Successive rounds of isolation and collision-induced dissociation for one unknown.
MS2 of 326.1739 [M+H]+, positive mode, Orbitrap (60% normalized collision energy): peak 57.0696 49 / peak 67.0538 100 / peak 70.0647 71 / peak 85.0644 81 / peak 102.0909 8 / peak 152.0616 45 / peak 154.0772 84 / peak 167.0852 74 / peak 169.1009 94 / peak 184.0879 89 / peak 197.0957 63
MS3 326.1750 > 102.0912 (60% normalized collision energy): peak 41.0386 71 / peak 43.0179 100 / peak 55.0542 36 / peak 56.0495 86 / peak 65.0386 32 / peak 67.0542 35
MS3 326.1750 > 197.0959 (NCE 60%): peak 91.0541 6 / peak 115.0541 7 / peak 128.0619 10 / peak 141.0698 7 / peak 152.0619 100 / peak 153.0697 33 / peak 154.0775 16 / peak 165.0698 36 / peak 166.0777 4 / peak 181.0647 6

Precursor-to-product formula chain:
C20H24NO3+ -(C15H12O2)-> C5H12NO+
C20H24NO3+ -(C6H11NO2)-> C14H13O+
1. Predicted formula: C20H23NO3
2. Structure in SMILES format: Cc1ccc(-c2ccc(OCC(=O)NCC3CCCO3)cc2)cc1
